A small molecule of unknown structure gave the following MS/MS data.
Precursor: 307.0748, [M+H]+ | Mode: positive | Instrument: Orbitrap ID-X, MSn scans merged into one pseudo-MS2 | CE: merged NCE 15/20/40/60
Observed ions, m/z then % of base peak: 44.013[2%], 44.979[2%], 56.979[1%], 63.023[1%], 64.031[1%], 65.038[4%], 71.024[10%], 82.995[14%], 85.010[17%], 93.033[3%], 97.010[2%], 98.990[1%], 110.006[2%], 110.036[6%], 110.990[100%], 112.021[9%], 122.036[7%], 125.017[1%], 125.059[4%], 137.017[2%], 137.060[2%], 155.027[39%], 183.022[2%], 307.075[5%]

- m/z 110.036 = C6H6O2+
- Fragment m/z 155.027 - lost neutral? C8H8O3
- Which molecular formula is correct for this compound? C14H14N2O4S
- Count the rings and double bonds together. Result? 9
- Identified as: N'-[2-(2-methoxyphenoxy)acetyl]-2-thiophenecarbohydrazide
- Canonical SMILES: COc1ccccc1OCC(=O)NNC(=O)c1cccs1
